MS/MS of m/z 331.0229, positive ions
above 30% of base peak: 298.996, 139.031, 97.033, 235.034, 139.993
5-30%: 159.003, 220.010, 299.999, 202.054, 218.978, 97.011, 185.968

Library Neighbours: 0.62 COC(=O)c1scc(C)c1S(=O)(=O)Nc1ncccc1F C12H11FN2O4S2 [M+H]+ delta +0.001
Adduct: [M+H]+
Neutral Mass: 330.0144
Candidate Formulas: C12H3FN6O5 (+2.2 ppm), C12H11FN2O4S2 (+3.6 ppm), C10H8F2N6OS2 (-3.9 ppm); 117 CHNOPSFCl formulas within 10 ppm
Formula: C12H11FN2O4S2
Precursor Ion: C12H12FN2O4S2+
Fragments: 298.996 C11H8FN2O3S2+, 159.003 C5H4FN2OS+, 139.993 C6H4O2S+
Smiles: COC(=O)c1scc(C)c1S(=O)(=O)Nc1ccncc1F
Instrument: Bruker timsTOF Pro 2
Collision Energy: 40 eV
Ccs: 170.4
